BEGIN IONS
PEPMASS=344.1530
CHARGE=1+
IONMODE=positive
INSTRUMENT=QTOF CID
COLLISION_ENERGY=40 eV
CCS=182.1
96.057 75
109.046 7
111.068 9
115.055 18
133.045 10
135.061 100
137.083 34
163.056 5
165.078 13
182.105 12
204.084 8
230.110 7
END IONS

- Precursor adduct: [M+H]+
- Suggest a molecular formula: C17H18FN5O2
- SMILES: Cc1nnc2n1CC(C(N)=O)N(C(=O)CC=Cc1ccc(F)cc1)C2
